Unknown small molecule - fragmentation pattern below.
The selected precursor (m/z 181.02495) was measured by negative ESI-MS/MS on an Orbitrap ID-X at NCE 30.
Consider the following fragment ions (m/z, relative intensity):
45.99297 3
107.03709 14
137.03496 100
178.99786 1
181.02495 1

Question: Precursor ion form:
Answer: [M-H]-
Question: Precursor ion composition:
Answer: C7H5N2O4-
Question: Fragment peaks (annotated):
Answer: 137.03496 C6H5N2O2-, 107.03709 C6H5NO-
Question: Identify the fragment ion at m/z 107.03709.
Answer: C6H5NO-
Question: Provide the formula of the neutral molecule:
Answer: C7H6N2O4
Question: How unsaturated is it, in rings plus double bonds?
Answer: 6
Question: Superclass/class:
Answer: Benzene and substituted derivatives
Question: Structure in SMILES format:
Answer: C(=O)(O)c1cc([N+](=O)[O-])ccc1N
Question: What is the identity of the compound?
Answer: 2-AMINO-5-NITROBENZOIC ACID
